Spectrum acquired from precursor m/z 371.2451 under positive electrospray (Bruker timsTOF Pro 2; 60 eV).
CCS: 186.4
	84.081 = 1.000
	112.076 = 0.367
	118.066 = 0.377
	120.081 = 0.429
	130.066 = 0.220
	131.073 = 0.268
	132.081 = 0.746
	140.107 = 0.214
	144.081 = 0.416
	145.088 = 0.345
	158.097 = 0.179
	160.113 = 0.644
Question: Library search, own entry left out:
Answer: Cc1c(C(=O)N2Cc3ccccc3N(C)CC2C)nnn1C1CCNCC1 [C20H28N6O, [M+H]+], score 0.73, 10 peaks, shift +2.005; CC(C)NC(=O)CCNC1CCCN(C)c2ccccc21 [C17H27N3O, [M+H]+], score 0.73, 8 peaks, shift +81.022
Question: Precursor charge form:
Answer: [M+H]+
Question: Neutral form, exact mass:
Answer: 370.2369
Question: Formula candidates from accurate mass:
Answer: C21H30N4O2 (+2.6 ppm), C17H35FO7 (+3.1 ppm), C21H38OS2 (+3.8 ppm), C13H34N6O4S (+4.3 ppm), C17H36ClFN2O3 (-5.5 ppm); 36 CHNOPSFCl formulas within 10 ppm
Question: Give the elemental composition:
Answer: C21H30N4O2
Question: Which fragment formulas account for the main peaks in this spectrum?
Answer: 160.113 C11H14N+; 132.081 C9H10N+; 84.081 C5H10N+
Question: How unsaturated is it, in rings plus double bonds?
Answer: 9
Question: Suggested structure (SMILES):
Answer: CN1CCC(CNC(=O)N2CCCC(C(=O)NC3CC3)C2)c2ccccc21
